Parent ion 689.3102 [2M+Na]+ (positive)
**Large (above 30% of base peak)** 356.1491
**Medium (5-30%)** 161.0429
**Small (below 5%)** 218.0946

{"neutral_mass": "333.1601", "formula": "C16H20FN5O2", "fragments": "356.1491 C16H20FN5NaO2+, 161.0429 C5H6N4NaO+", "name": "2-(4-fluoro-3-methylphenyl)-N-[(1-methyl-1H-1,2,4-triazol-3-yl)methyl]morpholine-4-carboxamide", "smiles": "n1c(CNC(=O)N2CCOC(c3ccc(F)c(C)c3)C2)ncn1C", "instrument": "Bruker timsTOF Pro 2", "collision_energy": "60 eV", "ccs": "250.2"}
